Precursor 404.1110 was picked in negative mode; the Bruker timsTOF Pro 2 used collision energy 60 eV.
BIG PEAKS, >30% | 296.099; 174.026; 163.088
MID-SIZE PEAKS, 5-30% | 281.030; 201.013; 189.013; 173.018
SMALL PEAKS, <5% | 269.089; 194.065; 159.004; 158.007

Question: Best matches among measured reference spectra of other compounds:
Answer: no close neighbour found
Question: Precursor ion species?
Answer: [M-H]-
Question: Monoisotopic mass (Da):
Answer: 405.1181
Question: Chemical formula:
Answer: C19H23N3O3S2
Question: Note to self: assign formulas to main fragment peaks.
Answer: 296.099 C17H16N2OS-; 201.013 C10H5N2OS-; 173.018 C9H5N2S-
Question: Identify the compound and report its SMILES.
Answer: n1c(-c2ccc(S(=O)(=O)N(C)C)cc2)csc1NC(=O)C1CC2CCC1C2
